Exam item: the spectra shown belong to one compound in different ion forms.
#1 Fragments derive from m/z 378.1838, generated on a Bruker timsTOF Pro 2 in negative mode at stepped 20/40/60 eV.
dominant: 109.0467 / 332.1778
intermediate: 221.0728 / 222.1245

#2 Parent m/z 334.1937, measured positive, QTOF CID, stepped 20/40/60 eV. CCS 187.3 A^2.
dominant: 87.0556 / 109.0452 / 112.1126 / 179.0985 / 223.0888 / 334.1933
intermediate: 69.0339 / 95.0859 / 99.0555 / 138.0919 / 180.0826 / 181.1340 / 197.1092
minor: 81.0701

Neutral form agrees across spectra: 333.1856 from 378.1838 as [M+HCOO]-; 333.1864 from 334.1937 as [M+H]+.
Formula: C18H24FN3O2
Fragments: from the [M+H]+ precursor, 223.0888 C11H12FN2O2+; 179.0985 C10H12FN2+; 112.1126 C7H14N+; 109.0452 C7H6F+; 87.0556 C3H7N2O+
Smiles: CC1(C)C2CN(C(=O)NCCNC(=O)Cc3cccc(F)c3)CC21
